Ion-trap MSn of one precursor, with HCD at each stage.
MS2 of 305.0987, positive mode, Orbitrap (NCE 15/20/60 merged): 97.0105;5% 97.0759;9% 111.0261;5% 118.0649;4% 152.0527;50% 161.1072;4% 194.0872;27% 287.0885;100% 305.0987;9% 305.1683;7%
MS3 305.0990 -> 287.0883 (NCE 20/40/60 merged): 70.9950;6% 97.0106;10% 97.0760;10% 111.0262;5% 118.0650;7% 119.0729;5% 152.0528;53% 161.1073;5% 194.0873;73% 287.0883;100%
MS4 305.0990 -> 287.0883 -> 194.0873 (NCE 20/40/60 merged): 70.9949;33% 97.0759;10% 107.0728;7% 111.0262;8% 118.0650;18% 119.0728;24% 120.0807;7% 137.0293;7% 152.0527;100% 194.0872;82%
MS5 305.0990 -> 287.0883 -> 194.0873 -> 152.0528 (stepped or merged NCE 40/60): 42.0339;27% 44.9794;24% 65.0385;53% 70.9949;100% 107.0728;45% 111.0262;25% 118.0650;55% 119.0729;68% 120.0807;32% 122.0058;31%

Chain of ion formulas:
C12H21N2O3S2+ -(H2O)-> C12H19N2O2S2+ -(C2H5O2S)-> C10H14N2S+ -(C2H4N)-> C8H10NS+
1. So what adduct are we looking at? [M+H]+
2. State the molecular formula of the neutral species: C12H20N2O3S2
3. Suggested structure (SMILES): CCS(=O)(=O)N1CCN(CC(O)c2cccs2)CC1
